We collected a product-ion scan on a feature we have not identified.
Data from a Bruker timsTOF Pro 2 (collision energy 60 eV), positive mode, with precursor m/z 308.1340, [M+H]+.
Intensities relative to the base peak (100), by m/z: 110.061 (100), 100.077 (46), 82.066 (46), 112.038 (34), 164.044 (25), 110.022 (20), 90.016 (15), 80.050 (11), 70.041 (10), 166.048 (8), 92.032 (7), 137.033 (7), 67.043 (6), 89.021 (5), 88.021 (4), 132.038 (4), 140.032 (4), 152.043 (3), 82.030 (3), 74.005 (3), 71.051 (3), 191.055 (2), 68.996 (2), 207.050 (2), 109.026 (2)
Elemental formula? C11H16F3N5O2. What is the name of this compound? 3-hydroxy-N-[3,3,3-trifluoro-2-(1H-1,2,4-triazol-1-yl)propyl]piperidine-3-carboxamide. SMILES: O=C(NCC(n1cncn1)C(F)(F)F)C1(O)CCCNC1.
